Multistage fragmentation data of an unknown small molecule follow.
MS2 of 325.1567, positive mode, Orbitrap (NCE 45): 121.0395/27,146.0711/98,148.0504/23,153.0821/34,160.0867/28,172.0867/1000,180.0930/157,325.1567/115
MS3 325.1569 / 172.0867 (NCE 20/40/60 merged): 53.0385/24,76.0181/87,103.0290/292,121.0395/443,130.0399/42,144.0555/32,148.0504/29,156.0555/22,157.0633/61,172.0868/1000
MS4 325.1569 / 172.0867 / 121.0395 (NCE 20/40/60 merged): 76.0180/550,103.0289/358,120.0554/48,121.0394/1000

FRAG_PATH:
C17H18FN6+, minus C7H8FN3 gives C10H10N3+
Q: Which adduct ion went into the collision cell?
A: [M+H]+
Q: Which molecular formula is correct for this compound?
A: C17H17FN6
Q: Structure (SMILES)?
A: c1(C#N)cccc(N2CCN(c3ncnc(C4CC4)c3F)CC2)n1
Q: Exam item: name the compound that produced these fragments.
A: 6-[4-(6-Cyclopropyl-5-fluoropyrimidin-4-yl)piperazin-1-yl]pyridine-2-carbonitrile
